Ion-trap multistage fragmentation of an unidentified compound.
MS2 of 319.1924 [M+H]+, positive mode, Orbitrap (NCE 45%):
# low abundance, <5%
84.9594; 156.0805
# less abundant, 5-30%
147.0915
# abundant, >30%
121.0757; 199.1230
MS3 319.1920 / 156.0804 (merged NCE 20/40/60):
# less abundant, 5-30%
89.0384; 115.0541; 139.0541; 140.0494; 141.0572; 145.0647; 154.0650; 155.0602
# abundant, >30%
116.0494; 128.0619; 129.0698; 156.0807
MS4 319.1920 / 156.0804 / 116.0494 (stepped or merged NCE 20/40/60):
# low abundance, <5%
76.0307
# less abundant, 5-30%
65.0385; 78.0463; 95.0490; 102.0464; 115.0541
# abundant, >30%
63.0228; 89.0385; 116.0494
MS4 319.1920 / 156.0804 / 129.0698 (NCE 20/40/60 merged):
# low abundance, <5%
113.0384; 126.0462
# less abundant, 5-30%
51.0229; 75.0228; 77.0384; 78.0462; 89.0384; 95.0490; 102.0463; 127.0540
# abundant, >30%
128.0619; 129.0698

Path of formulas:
C20H23N4+, minus C9H13N3 gives C11H10N+, minus C3H4 gives C8H6N+
C20H23N4+, minus C9H13N3 gives C11H10N+, minus CHN gives C10H9+
formula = C20H22N4
smiles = Cc1ccc2cc(C)c(N3CCN(c4ccccn4)CC3)nc2c1
